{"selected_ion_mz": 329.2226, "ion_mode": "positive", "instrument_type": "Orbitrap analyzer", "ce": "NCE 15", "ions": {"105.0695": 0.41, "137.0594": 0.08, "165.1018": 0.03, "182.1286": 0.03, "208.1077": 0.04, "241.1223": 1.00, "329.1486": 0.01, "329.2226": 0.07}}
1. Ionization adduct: [M+H]+
2. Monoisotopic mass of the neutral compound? 328.2151
3. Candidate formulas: C11H30FN6O2P (+0.4 ppm), C20H28N2O2 (+0.7 ppm), C18H33O3P (-4.3 ppm), C10H29FN8OS (-4.8 ppm), C19H33ClO2 (-4.8 ppm); 13 CHNOPSFCl formulas within 5 ppm
4. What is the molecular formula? C20H28N2O2
5. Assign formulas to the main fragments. 241.1223 C16H17O2+; 137.0594 C8H9O2+; 105.0695 C8H9+
6. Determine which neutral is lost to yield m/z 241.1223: C4H12N2
7. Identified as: N-[2-(dimethylamino)ethyl]-N-[3-methoxy-4-(2-phenylethoxy)benzyl]amine
8. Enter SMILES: COc1cc(CNCCN(C)C)ccc1OCCc1ccccc1
